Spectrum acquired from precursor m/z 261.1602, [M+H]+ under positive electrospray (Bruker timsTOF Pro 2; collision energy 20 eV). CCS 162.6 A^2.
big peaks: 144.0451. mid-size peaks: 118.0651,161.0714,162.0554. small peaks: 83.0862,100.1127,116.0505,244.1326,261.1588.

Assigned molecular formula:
C15H20N2O2
Can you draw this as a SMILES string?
CC(C)C(C)(CO)NC(=O)c1ccc2[nH]ccc2c1
